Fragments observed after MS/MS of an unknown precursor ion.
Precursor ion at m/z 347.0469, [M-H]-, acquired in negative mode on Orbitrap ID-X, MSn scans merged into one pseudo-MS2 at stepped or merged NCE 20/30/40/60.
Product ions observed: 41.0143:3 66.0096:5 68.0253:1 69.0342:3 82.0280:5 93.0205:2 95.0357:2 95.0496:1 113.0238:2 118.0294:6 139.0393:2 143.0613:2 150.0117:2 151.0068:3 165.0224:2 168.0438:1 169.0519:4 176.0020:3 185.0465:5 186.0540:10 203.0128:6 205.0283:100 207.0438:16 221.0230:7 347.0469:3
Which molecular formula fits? C16H14Cl2N4O. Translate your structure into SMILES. c1(NCc2cc(Cl)ccc2OCc2ccccc2Cl)ncn[nH]1.
